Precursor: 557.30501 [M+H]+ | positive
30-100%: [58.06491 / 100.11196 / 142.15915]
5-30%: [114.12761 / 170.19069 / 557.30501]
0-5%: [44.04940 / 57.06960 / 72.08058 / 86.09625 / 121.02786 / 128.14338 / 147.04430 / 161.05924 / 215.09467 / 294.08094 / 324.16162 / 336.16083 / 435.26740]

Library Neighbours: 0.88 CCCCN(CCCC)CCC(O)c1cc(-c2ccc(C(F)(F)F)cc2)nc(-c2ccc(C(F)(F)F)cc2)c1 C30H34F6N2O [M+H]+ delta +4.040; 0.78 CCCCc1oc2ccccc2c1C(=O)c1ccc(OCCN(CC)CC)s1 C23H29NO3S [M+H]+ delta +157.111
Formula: C31H44N2O5S
Fragments: 294.08094 C14H16NO4S+, 170.19069 C11H24N+, 142.15915 C9H20N+, 128.14338 C8H18N+, 114.12761 C7H16N+, 100.11196 C6H14N+, 86.09625 C5H12N+, 57.06960 C4H9+
Class: Organooxygen compounds / Carbonyl compounds
Smiles: CCCCc1oc2ccc(NS(C)(=O)=O)cc2c1C(=O)c1ccc(OCCCN(CCCC)CCCC)cc1
Name: Dronedarone
Instrument: Orbitrap ID-X
Collision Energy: merged NCE 20/45/60
